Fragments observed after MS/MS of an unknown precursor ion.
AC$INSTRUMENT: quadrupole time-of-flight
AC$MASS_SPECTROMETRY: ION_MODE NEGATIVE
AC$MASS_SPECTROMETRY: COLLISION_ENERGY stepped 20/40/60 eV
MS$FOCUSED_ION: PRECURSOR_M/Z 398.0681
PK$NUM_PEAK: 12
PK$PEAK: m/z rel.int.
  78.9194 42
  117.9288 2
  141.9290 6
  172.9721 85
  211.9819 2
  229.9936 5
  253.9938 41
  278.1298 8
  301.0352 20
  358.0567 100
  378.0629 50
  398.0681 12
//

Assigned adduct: [M-H]-. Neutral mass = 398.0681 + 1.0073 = 399.0754 Da.
Elemental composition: C17H20BrF2N3O, -1.0 ppm, RDBE 8.
Consistent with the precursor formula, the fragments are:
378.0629 C17H18BrFN3O-, loss of hydrogen fluoride (FH)
358.0567 C17H17BrN3O-, loss of F2H2
278.1298 C17H16N3O-, loss of BrF2H3
253.9938 C9H9BrN3O-, loss of C8H10F2
229.9936 C7H9BrN3O-, loss of C10H10F2
172.9721 C5H6BrN2-, loss of C12H13F2NO
141.9290 C4HBrN-, loss of C13H18F2N2O
78.9194 Br-, loss of C17H19F2N3O; bromide
Fragmentation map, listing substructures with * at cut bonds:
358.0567 *C(*)C(CCc1ccccc1)N(C)C(=O)c1[nH]nc(CC)c1Br
253.9938 *CC(*)N(C)C(=O)c1[nH]nc(CC)c1Br
229.9936 *N(C)C(=O)c1[nH]nc(CC)c1Br
172.9721 *c1[nH]nc(CC)c1Br
The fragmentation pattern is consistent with CCc1n[nH]c(C(=O)N(C)C(CCc2ccccc2)C(F)F)c1Br, formula C17H20BrF2N3O.
